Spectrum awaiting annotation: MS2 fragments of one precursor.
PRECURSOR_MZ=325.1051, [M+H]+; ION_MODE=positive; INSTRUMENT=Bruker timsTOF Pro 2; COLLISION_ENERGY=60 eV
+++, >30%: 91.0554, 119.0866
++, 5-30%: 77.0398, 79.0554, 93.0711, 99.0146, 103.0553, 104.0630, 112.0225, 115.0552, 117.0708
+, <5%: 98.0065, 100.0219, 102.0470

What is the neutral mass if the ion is [M+H]+? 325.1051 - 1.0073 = 324.0978 Da.
formula_candidates=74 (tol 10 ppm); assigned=C15H20N2O2S2; error=+3.7 ppm; rdbe=7
Product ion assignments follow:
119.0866 C9H11+, loss of C6H10N2O2S2
117.0708 C9H9+, loss of C6H12N2O2S2
112.0225 C5H6NS+, loss of C10H15NO2S
104.0630 C8H8+, loss of C7H13N2O2S2
103.0553 C8H7+, loss of C7H14N2O2S2
100.0219 C4H6NS+, loss of C11H15NO2S
99.0146 C4H5NS+, loss of C11H16NO2S
77.0398 C6H5+, loss of C9H16N2O2S2; phenyl
Fragmentation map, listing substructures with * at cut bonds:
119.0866 *c1c(C)cc(C)cc1C
117.0708 *c1c(C)cc(C)cc1C
112.0225 *CCc1nccs1
100.0219 *Cc1nccs1
Verdict: Cc1cc(C)c(S(=O)(=O)N(C)CCc2nccs2)c(C)c1 (formula C15H20N2O2S2).
